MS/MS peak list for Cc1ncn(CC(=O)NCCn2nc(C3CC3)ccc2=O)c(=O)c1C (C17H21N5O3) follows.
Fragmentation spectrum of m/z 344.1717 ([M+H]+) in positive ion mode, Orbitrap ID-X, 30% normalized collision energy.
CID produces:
INTENSE (over 30%)	165.066 [C8H9N2O2+]
MODERATE (5 to 30%)	155.081,163.087 [C9H11N2O+],180.113 [C9H14N3O+]
FAINT (up to 5%)	137.071 [C7H9N2O+]
